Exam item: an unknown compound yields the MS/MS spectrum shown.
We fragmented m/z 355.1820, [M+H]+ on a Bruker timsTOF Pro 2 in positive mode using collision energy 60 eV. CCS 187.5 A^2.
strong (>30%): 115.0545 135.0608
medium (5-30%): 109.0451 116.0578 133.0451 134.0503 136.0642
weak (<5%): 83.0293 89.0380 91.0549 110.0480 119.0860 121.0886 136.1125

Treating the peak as [M+H]+ leaves a neutral of 355.1820 - 1.0073 = 354.1747 Da.
Of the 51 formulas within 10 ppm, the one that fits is C21H23FN2O2 (+1.0 ppm, RDBE 11).
What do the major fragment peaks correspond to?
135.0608 C9H8F+, loss of C12H16N2O2
133.0451 C9H6F+, loss of C12H18N2O2
121.0886 C8H11N+, loss of C13H13FNO2
119.0860 C9H11+, loss of C12H13FN2O2
115.0545 C9H7+, loss of C12H17FN2O2
109.0451 C7H6F+, loss of C14H18N2O2; fluorobenzyl
These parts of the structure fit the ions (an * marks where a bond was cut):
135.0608 *C1(c2ccc(F)cc2)CC1
133.0451 *C1(c2ccc(F)cc2)CC1
119.0860 *c1c(C)cc(C)cc1C
115.0545 *c1ccc(C2(*)CC2)cc1
Conclusion: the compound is Cc1cc(C)c(NC(=O)CNC(=O)C2(c3ccc(F)cc3)CC2)c(C)c1, formula C21H23FN2O2.
